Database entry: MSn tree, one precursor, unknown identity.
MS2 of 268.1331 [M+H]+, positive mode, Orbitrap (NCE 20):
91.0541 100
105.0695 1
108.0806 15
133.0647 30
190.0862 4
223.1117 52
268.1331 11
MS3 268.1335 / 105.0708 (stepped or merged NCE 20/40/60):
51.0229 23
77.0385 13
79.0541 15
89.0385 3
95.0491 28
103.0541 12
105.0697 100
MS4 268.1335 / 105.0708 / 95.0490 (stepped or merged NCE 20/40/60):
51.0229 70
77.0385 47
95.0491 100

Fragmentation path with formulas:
C17H18NO2+, minus C9H9NO2 gives C8H9+
Molecular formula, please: C17H17NO2
Predicted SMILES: O=C(NCc1ccccc1)C1CCOc2ccccc21
